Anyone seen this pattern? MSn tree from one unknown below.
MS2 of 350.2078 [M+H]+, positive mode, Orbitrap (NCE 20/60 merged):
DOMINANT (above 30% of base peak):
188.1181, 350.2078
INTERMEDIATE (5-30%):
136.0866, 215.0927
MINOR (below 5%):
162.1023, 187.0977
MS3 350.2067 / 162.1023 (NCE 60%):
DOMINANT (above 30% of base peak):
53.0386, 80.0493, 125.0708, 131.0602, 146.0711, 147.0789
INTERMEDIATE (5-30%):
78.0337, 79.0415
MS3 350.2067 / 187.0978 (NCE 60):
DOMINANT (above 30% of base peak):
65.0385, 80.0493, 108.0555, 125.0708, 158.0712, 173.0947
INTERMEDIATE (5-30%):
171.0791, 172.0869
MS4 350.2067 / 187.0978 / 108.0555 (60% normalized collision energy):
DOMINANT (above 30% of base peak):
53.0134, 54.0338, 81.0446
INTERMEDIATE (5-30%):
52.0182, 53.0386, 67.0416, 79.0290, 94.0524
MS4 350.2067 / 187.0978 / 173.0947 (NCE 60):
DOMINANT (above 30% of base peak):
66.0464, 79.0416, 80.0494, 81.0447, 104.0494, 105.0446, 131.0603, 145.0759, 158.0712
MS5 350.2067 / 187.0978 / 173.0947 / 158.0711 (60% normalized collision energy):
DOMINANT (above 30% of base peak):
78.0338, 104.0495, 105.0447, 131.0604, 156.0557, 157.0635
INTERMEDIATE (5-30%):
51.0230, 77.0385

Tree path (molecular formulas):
C19H24N7+, minus C10H12N4 gives C9H12N3+
C19H24N7+, minus C9H13N3 gives C10H11N4+, minus C5H5N gives C5H6N3+
C19H24N7+, minus C9H13N3 gives C10H11N4+, minus N gives C10H11N3+, minus CH3 gives C9H8N3+
Q: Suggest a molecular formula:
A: C19H23N7
Q: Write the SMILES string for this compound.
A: C1(c2ccc3nnc(C4CCN(c5ncc(CC)cn5)CC4)n3n2)CC1
